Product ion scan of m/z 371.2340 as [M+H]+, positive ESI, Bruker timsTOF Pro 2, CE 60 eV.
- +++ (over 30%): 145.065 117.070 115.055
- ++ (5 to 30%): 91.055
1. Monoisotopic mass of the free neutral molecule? 370.2256
2. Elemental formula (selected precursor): C22H31N2O3+
3. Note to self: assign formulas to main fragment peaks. 145.065 C10H9O+; 117.070 C9H9+; 115.055 C9H7+
4. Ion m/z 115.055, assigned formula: C9H7+
5. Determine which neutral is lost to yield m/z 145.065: C12H22N2O2
6. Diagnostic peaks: 91.055 = benzyl/tropylium
7. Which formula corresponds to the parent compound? C22H30N2O3
8. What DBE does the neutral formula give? 9
9. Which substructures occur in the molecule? amide; benzene ring; piperidine; morpholine
10. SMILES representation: CC1CN(C(=O)C2CCN(C(=O)c3ccc4c(c3)CCC4)CC2)CC(C)O1
